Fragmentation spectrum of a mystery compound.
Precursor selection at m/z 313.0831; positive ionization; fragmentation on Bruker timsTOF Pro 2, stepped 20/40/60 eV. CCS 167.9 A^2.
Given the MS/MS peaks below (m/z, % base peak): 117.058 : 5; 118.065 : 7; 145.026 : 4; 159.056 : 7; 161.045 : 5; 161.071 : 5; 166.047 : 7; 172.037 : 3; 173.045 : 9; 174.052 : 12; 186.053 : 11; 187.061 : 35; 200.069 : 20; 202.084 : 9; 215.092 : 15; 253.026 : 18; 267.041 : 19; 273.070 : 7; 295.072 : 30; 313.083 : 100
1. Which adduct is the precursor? [M+H]+
2. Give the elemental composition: C11H15F3N2O3S
3. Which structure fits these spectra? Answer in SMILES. CCN(CCO)c1ccc(S(N)(=O)=O)c(C(F)(F)F)c1
